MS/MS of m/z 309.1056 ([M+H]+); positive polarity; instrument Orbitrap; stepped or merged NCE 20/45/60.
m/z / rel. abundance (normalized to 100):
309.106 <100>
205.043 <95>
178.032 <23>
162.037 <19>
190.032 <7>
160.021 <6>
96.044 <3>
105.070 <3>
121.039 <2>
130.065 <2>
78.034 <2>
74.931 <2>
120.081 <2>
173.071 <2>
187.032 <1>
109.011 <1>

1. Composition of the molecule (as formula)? C18H16N2OS
2. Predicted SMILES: CC(NC(=O)c1ccc(-c2cccs2)nc1)c1ccccc1
3. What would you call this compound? N-(1-PHENYLETHYL)-6-(THIOPHEN-2-YL)PYRIDINE-3-CARBOXAMIDE
